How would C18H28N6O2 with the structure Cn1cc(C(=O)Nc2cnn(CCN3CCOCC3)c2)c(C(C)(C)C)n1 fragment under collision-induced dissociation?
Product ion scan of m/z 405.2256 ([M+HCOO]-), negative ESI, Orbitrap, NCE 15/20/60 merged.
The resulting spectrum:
ProductMz	intensity	Ion
44.9977	0.75
61.9878	0.17
108.0199	0.15	C4H2N3O-
245.1275	0.03
359.2200	1.00	C18H27N6O2-
